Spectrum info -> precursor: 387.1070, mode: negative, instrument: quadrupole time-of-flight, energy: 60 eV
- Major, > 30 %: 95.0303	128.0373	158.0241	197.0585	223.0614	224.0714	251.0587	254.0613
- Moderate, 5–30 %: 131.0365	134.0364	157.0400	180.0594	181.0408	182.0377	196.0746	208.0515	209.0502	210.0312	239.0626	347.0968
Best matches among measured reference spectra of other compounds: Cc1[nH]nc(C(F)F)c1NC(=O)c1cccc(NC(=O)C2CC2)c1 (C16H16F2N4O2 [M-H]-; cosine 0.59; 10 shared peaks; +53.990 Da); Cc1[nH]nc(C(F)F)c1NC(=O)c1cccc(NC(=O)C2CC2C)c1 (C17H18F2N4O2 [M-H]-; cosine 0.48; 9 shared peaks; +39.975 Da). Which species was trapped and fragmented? [M-H]-. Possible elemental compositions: C17H20N6OS2 (+0.7 ppm), C19H15F3N4O2 (-1.1 ppm), C15H24Cl2F6 (-4.2 ppm), C14H15F3N6O4 (+9.2 ppm); 160 CHNOPSFCl formulas within 10 ppm. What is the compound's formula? C19H15F3N4O2. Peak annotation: 251.0587 C13H7N4O2-, 224.0714 C14H10NO2-, 223.0614 C12H7N4O-, 209.0502 C13H6FN2-, 208.0515 C12H6N3O-, 181.0408 C11H5N2O-, 134.0364 C6H4N3O-, 95.0303 C6H4F-. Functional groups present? amide, benzene ring, pyrazole, aryl fluoride. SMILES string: Cc1[nH]nc(C(F)F)c1NC(=O)c1cccc(NC(=O)c2ccc(F)cc2)c1.
